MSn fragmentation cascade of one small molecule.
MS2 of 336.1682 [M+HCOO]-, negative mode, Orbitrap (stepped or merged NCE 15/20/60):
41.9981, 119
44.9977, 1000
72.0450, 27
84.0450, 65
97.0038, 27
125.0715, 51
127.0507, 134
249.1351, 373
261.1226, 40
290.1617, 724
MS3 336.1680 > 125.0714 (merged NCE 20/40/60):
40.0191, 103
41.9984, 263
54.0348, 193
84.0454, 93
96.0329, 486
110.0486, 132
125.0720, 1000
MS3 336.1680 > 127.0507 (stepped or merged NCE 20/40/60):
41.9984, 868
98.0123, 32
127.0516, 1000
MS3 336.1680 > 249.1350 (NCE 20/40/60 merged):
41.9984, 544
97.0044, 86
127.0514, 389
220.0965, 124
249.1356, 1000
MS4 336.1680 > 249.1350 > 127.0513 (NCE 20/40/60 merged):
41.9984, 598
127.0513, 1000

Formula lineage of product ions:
C15H22N5O4- -(C9H13N3O3)-> C6H9N2O-
C15H22N5O4- -(C10H15N3O2)-> C5H7N2O2-
- Chemical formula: C14H21N5O2
- Structure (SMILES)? c1(CC)onc(C)c1NC(=O)NCc1c(C)nn(C)c1C
